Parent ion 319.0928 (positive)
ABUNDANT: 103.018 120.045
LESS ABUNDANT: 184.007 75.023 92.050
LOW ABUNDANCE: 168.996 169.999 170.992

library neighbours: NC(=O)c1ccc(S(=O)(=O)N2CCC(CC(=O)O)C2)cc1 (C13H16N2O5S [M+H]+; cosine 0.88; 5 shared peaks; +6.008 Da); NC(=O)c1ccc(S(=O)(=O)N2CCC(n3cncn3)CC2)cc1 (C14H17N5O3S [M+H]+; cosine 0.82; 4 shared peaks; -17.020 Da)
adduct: [M+H]+
candidate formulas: C13H16F2N2O3S (+1.7 ppm), C10H20F2N2O3S2 (-8.9 ppm), C7H17Cl2FN8O (-9.8 ppm); 73 CHNOPSFCl formulas within 10 ppm
formula: C13H16F2N2O3S
smiles: CC1(CC(F)F)CN(S(=O)(=O)c2ccc(C(N)=O)cc2)C1
instrument: Bruker timsTOF Pro 2
collision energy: 40 eV
ccs: 166.9
